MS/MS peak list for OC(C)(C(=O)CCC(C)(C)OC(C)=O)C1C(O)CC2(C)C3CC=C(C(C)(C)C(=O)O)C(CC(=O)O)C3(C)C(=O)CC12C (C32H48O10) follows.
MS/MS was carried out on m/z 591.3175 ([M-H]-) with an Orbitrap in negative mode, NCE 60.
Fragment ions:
strong (30-100%)	59.0135; 120.0578; 135.0812
weak (0-5%)	57.0342; 93.0707; 109.1020; 111.0812; 117.0707; 137.0606; 149.0968; 173.1179; 175.1124; 269.1898; 287.2001
